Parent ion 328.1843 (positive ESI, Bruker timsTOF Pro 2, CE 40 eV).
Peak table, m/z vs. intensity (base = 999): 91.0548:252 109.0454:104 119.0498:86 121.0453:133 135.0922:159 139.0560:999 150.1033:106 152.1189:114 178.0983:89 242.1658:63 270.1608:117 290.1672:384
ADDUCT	[M+H]+
FORMULA	C16H23F2N3O2
FRAGMENTS	135.0922 C8H11N2+; 109.0454 C4H7F2O+
SMILES	O=C(N1CCC(c2ccn[nH]2)CC1)C(F)(F)C1(O)CCCCC1
